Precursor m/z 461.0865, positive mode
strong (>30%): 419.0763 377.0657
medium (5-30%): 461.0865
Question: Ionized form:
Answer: [M+H]+
Question: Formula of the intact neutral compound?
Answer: C25H16O9
Question: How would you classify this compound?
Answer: 1-benzopyrans
Question: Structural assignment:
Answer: CC(=O)Oc1ccc2c(c1)Oc1cc(OC(C)=O)ccc1C21OC(=O)c2cc(C(=O)O)ccc21
Question: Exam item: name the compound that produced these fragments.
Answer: 5-Carboxyfluorescein diacetate
Question: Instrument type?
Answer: Orbitrap ID-X
Question: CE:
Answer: NCE 20
